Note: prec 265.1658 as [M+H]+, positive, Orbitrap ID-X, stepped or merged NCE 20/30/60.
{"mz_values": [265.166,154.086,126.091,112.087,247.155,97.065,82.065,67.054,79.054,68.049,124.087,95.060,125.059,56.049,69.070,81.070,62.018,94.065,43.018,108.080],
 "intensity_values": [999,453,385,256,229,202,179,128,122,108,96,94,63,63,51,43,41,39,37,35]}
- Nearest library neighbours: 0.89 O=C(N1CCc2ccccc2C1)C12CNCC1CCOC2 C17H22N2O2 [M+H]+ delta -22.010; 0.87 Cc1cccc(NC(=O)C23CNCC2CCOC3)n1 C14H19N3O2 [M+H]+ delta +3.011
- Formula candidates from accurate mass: C13H20N4O2 (-0.4 ppm), C13H28OS2 (+1.4 ppm), C8H21ClN8 (+2.9 ppm); 5 CHNOPSFCl formulas within 5 ppm
- What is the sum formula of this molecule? C13H20N4O2
- Assign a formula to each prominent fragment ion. 247.155 C13H19N4O+; 154.086 C8H12NO2+; 126.091 C7H12NO+; 112.087 C5H10N3+; 97.065 C6H9O+
- Structure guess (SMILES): Cc1c(NC(=O)C23CNCC2CCOC3)cnn1C
